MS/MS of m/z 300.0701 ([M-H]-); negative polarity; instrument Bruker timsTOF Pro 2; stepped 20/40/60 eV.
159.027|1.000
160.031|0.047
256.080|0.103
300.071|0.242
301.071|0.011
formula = C16H15NO3S
groups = carboxylic acid; amide; benzene ring; pyrrolidine; thiophene
smiles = O=C(O)C1CCN(C(=O)c2ccc(-c3ccccc3)s2)C1
name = 1-(5-phenylthiophene-2-carbonyl)pyrrolidine-3-carboxylic acid
